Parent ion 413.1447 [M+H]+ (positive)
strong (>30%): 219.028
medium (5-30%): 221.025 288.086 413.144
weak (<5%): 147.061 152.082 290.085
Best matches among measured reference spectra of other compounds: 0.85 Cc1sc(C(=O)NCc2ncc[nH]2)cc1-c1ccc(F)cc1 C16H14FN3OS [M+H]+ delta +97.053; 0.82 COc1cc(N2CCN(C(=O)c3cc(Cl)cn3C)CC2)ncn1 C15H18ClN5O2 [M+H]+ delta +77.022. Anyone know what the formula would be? C21H21FN4O2S. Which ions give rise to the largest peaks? 288.086 C16H15FNOS+, 219.028 C12H8FOS+. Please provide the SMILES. c1c(C(=O)N2CCN(c3cc(OC)ncn3)CC2)sc(-c2ccc(F)cc2)c1C. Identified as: 4-{4-[5-(4-fluorophenyl)-4-methylthiophene-2-carbonyl]piperazin-1-yl}-6-methoxypyrimidine. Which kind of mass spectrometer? Bruker timsTOF Pro 2. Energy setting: 40 eV. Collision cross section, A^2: 201.9.
